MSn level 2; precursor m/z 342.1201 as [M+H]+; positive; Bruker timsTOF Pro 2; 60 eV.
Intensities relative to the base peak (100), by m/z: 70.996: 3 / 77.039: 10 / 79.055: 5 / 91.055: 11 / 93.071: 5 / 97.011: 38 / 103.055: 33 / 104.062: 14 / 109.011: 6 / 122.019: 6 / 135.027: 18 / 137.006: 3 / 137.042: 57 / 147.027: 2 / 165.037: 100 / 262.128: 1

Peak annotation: 165.037 C9H9OS+; 137.042 C8H9S+; 97.011 C5H5S+. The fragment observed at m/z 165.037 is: C9H9OS+. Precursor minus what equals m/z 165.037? C7H15NO2S. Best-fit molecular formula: C16H23NO3S2. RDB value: 6. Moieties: amide; piperidine; thiophene. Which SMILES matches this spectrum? CS(=O)(=O)CC1CCCCN1C(=O)c1csc2c1CCCC2.
